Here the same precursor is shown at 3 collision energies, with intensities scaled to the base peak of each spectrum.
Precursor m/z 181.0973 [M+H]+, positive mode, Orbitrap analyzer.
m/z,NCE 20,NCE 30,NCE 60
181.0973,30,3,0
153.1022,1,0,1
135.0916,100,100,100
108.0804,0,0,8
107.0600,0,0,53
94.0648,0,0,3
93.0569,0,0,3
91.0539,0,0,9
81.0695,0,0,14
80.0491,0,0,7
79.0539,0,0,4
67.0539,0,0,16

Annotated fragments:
135.0916 C8H11N2+; 107.0600 C6H7N2+
Which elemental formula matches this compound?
C9H12N2O2
Connectivity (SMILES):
O=C(O)Cc1n[nH]c2c1CCCC2
